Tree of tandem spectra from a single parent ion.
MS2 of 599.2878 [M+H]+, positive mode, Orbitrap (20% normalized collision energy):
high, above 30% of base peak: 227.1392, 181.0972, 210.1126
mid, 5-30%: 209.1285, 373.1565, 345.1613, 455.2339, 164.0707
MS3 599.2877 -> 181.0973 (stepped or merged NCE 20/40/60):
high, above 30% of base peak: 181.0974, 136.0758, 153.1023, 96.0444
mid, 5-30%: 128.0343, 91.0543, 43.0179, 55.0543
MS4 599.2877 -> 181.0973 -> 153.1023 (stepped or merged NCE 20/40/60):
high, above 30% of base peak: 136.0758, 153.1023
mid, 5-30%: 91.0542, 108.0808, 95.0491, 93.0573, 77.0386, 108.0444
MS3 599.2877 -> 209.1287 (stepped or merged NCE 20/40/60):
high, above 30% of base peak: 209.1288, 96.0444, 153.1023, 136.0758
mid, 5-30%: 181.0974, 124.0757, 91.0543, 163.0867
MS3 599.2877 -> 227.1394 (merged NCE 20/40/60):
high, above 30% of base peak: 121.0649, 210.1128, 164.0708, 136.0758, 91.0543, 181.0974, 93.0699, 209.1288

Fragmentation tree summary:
C31H40FN4O7+ -(C22H27FN2O5)-> C9H13N2O2+ -(CO)-> C8H13N2O+
C31H40FN4O7+ -(C20H23FN2O5)-> C11H17N2O2+
C31H40FN4O7+ -(C20H21FN2O4)-> C11H19N2O3+
Q: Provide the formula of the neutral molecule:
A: C31H39FN4O7
Q: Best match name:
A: Rupintrivir
Q: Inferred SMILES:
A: CCOC(=O)C=CC(CC1CCNC1=O)NC(=O)C(CC(=O)C(NC(=O)c1cc(C)on1)C(C)C)Cc1ccc(F)cc1
